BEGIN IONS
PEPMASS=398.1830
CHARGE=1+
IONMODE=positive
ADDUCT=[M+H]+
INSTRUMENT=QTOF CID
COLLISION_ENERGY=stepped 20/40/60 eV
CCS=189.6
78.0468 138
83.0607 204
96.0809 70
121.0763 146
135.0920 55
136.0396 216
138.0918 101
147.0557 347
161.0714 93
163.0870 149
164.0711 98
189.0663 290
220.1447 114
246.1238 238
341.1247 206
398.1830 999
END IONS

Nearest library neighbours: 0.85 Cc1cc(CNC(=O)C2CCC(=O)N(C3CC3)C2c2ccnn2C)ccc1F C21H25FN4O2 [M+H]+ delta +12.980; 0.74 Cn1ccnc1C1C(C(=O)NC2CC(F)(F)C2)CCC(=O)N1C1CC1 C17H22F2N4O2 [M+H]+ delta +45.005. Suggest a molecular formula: C20H23N5O4. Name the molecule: 1-cyclopropyl-2-(1-methyl-1H-pyrazol-5-yl)-N-[(2-nitrophenyl)methyl]-6-oxopiperidine-3-carboxamide. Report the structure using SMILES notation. Cn1nccc1C1C(C(=O)NCc2ccccc2[N+](=O)[O-])CCC(=O)N1C1CC1.
